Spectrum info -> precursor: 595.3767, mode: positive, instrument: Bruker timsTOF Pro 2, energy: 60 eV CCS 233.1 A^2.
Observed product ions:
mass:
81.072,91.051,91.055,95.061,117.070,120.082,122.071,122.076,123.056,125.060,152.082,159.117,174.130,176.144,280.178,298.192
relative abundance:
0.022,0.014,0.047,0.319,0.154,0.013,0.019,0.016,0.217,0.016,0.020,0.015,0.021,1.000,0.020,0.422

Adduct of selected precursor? [2M+H]+. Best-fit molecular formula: C18H23N3O. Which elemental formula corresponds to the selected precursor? C36H47N6O2+. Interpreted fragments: 298.192 C18H24N3O+, 176.144 C12H18N+, 95.061 C5H7N2+. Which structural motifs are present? amide; benzene ring; pyrrolidine; pyrazole. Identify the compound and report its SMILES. Cc1cc(CC(=O)N2CCCC2CCc2ccccc2)n[nH]1. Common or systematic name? 2-(5-methyl-1H-pyrazol-3-yl)-1-[2-(2-phenylethyl)pyrrolidin-1-yl]ethan-1-one.
